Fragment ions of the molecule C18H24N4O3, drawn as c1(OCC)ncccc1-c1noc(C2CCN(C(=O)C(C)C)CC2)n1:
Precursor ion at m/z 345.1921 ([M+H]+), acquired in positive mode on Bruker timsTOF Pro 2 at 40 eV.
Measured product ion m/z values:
84.082 51 C5H10N+
94.065 11 C6H8N+
112.076 100 C6H10NO+
136.051 23 C6H6N3O+
164.082 5 C8H10N3O+
247.120 11 C12H15N4O2+
Ion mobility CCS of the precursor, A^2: 177.8
